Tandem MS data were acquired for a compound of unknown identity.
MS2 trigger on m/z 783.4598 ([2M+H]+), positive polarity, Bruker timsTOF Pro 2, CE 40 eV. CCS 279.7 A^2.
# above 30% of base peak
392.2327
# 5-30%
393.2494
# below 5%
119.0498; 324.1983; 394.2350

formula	C24H29N3O2
smiles	c1cc(C(=O)NCc2cccc(NC(=O)C3CC3)c2)ccc1CN1CCCCC1
